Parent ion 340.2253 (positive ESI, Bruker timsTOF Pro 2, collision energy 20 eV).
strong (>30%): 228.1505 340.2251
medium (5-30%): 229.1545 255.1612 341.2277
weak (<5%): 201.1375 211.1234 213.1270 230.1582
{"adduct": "[M+H]+", "candidate_formulas": "C18H25N7 (+2.6 ppm), C10H29N9O2S (+4.5 ppm), C19H30FNO3 (-8.7 ppm); 24 CHNOPSFCl formulas within 10 ppm", "formula": "C18H25N7", "fragments": "228.1505 C14H18N3+, 213.1270 C13H15N3+, 211.1234 C14H15N2+", "smiles": "CCCc1c(NCc2nnnn2C(C)C)cnn1-c1ccccc1C"}
